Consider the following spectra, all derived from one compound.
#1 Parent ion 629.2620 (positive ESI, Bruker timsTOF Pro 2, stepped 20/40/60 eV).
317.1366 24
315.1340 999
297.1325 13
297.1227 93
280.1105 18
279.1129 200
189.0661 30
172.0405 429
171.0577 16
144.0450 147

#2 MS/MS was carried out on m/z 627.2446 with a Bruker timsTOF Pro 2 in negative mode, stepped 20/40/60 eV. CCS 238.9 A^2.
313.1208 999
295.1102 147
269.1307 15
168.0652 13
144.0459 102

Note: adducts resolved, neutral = 314.1274 from 629.2620 as [2M+H]+, 314.1259 from 627.2446 as [2M-H]-.
Q: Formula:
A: C17H18N2O4
Q: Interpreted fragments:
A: from the [2M+H]+ precursor, 315.1340 C17H19N2O4+; 297.1227 C17H17N2O3+; 279.1129 C17H15N2O2+; 172.0405 C10H6NO2+; 144.0450 C9H6NO+
Q: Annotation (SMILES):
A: O=C(NC1CCCC(C(=O)O)C1)c1cc2ccccc2c(=O)[nH]1
